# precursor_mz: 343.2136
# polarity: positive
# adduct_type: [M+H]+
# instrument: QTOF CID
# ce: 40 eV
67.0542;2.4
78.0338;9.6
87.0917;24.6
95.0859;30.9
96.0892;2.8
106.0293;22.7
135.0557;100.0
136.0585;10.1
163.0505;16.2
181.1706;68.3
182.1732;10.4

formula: C19H26N4O2
groups: amide, tertiary amine, pyridine, piperazine
smiles: O=C(NCC(=O)N1CCN(C2CC3CCC2C3)CC1)c1ccccn1
